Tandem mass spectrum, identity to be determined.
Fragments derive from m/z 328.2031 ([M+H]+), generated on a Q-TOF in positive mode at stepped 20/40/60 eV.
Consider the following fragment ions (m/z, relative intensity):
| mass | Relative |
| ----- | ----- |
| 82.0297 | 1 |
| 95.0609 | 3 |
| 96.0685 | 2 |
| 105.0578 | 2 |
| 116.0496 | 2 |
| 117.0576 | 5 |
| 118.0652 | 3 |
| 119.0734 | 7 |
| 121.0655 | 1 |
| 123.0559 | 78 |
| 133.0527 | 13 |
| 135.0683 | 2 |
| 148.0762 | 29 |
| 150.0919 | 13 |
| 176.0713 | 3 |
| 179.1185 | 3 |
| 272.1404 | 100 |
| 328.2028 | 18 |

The [M+H]+ assignment implies a neutral mass of 328.2031 - 1.0073 = 327.1958 Da.
26 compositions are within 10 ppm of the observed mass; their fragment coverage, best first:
C19H25N3O2 +3.5 ppm, 100%
C12H22FN9O +8.2 ppm, 61%
C16H26FN3O3 0.0 ppm, 60%
C19H25N3O2 (+3.5 ppm, RDBE 9) gives the best fit to the product ions.
Working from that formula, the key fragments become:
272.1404 C15H18N3O2+, loss of butene (C4H8)
150.0919 C9H12NO+, loss of C10H14N2O
148.0762 C9H10NO+, loss of C10H16N2O
133.0527 C8H7NO+, loss of C11H19N2O
123.0559 C6H7N2O+, loss of C13H19NO
119.0734 C8H9N+, loss of C11H17N2O2
117.0576 C8H7N+, loss of C11H19N2O2
Which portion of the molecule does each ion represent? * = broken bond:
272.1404 *n1nc(C)c(C(=O)N2CCc3cc(OC)ccc32)c1C
150.0919 *N1CCc2cc(OC)ccc21
148.0762 *N1CCc2cc(OC)ccc21
133.0527 *Oc1ccc2c(c1)CCN2*
Pretty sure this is COc1ccc2c(c1)CCN2C(=O)c1c(C)nn(C(C)(C)C)c1C - formula checks out as C19H25N3O2.
